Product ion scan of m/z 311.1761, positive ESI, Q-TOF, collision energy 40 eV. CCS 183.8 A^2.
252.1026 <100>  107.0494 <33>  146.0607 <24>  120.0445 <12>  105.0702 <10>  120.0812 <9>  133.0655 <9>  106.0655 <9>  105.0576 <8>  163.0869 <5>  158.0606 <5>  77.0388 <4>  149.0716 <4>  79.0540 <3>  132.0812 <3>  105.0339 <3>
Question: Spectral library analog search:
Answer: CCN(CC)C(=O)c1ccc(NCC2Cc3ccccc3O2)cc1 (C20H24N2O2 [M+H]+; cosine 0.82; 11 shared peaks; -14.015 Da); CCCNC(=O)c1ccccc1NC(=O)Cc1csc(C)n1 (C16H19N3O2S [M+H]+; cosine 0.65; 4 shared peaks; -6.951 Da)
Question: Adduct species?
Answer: [M+H]+
Question: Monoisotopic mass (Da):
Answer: 310.1681
Question: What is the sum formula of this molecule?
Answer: C19H22N2O2
Question: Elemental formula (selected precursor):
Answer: C19H23N2O2+
Question: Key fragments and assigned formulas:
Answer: 252.1026 C16H14NO2+; 146.0607 C9H8NO+; 120.0445 C7H6NO+; 107.0494 C7H7O+; 105.0702 C8H9+
Question: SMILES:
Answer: CC(C)NC(=O)c1ccc(NCC2Cc3ccccc3O2)cc1
